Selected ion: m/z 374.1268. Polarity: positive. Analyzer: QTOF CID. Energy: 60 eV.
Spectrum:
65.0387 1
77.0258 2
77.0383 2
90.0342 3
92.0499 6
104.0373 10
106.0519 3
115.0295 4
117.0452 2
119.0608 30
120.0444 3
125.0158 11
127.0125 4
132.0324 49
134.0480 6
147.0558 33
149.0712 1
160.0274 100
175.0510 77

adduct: [M+H]+
formula: C19H20ClN3O3
smiles: c1cc(CC(C)(CO)NC(=O)c2cnn3c(OC)cccc23)ccc1Cl
